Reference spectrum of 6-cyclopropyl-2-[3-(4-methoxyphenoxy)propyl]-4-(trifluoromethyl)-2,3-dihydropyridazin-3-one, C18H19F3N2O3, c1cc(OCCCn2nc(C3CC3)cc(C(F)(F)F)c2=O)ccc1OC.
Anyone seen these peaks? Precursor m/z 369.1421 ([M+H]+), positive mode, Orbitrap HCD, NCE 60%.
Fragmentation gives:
m/z|intensità
189.0396|999
120.0444|605
217.0587|514
170.0413|358
168.0257|337
142.0463|302
188.0319|267
197.0522|265
245.0898|241
161.0447|239
235.0691|203
150.0350|199
141.0385|196
122.0400|150
190.0476|136
149.0510|124
205.0584|116
154.0463|99
140.0308|97
169.0575|97
